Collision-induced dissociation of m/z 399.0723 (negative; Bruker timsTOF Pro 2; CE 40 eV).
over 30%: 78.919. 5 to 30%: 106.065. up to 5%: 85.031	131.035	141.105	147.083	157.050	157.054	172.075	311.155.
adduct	[M-H]-
neutral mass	400.0786
formula	C20H21BrN2O2
fragments	172.075 C11H10NO-, 157.054 C10H7NO-, 106.065 C7H8N-, 78.919 Br-
groups	amide; benzene ring; aryl bromide
smiles	CC(NC(=O)c1ccccc1N(C)C(=O)C1CC1)c1ccccc1Br
